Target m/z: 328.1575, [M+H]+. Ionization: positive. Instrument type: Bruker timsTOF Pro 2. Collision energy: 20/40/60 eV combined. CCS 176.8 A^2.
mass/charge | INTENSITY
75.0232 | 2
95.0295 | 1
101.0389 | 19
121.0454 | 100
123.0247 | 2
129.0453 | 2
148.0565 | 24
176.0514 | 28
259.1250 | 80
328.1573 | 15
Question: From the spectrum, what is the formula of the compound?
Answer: C17H18FN5O
Question: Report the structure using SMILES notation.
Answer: Fc1ccc(-c2nc(CN3CCCC3Cn3cncn3)co2)cc1
